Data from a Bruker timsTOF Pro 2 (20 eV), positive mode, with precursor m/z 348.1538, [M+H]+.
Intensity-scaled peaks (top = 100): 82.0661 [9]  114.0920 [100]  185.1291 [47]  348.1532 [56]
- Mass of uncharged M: 347.1457
- What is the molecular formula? C15H20F3N3O3
- Top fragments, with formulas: 185.1291 C9H17N2O2+, 114.0920 C6H12NO+, 82.0661 C5H8N+
- Neutral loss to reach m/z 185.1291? C6H4F3NO
- Annotation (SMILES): n1cccc(C(F)(F)F)c1OCCNC(=O)C1CC(OC)CN1C
